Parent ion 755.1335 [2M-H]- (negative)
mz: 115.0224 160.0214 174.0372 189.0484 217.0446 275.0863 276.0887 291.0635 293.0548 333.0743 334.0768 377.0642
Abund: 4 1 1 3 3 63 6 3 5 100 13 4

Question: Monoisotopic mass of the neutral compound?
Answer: 378.0708
Question: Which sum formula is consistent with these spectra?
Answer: C17H18N2O4S2
Question: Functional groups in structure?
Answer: carboxylic acid, amide, alcohol, thioether, benzene ring, thiazole
Question: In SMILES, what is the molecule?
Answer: c1(CNC(=O)C2(O)CCSCC2)cccc(-c2nc(C(=O)O)cs2)c1
Question: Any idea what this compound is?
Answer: 2-(3-{[(4-hydroxythian-4-yl)formamido]methyl}phenyl)-1,3-thiazole-4-carboxylic acid
Question: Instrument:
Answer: Bruker timsTOF Pro 2
Question: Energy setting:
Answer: 60 eV
Question: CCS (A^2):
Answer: 259.5
